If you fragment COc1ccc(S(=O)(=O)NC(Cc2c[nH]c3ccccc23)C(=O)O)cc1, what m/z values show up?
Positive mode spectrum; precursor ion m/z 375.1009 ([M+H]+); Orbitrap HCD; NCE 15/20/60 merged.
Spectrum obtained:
```text
#1 375.1004 10 C18H19N2O5S+
#2 329.0952 43 C17H17N2O3S+
#3 203.0814 11 C11H11N2O2+
#4 188.0705 100 C11H10NO2+
#5 159.0915 79 C10H11N2+
#6 158.0838 50 C10H10N2+
#7 157.0759 15 C10H9N2+
#8 146.0600 29
#9 144.0807 9 C10H10N+
#10 142.0651 9 C10H8N+
#11 135.0552 9
#12 132.0807 31 C9H10N+
#13 130.0651 42 C9H8N+
#14 125.0595 9
#15 118.0649 32 C8H8N+
#16 95.0489 12 C6H7O+
```
